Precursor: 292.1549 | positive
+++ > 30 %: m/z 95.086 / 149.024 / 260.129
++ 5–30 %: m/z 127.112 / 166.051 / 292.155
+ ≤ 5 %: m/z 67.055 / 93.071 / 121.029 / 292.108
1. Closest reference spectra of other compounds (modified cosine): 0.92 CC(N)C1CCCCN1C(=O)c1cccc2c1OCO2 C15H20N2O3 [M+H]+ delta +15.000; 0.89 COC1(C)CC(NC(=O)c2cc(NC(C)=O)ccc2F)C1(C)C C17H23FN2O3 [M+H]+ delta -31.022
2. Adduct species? [M+H]+
3. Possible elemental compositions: C16H21NO4 (+1.9 ppm), C13H22FNO5 (-2.0 ppm), C11H22ClN5O2 (+4.9 ppm); 17 CHNOPSFCl formulas within 10 ppm
4. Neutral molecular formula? C16H21NO4
5. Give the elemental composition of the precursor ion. C16H22NO4+
6. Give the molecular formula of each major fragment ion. 260.129 C15H18NO3+, 166.051 C8H8NO3+, 149.024 C8H5O3+, 127.112 C8H15O+, 95.086 C7H11+
7. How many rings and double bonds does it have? 7
8. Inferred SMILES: COC1C(C)C(NC(=O)c2cccc(C(=O)O)c2)C1(C)C
9. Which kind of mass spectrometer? Bruker timsTOF Pro 2
10. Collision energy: 20 eV
11. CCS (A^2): 173.1
